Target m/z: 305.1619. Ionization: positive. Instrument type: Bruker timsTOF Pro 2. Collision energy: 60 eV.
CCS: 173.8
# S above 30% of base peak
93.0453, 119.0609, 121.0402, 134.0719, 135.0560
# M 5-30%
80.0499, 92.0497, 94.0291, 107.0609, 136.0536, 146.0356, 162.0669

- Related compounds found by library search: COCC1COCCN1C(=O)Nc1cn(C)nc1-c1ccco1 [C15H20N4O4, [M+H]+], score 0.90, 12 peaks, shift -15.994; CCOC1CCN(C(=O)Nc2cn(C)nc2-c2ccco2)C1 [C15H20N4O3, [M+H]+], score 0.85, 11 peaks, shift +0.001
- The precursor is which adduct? [M+H]+
- Neutral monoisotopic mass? 304.1535
- Possible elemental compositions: C13H25N2O4P (-1.9 ppm), C15H20N4O3 (+3.6 ppm), C13H22F2N4S (+4.3 ppm), C13H17FN8 (-4.6 ppm), C10H21ClN8O (+6.4 ppm); 22 CHNOPSFCl formulas within 10 ppm
- Molecular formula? C15H20N4O3
- Canonical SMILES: CC1COCCN(C(=O)Nc2cn(C)nc2-c2ccco2)C1
- Which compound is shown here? N-[3-(furan-2-yl)-1-methyl-1H-pyrazol-4-yl]-6-methyl-1,4-oxazepane-4-carboxamide
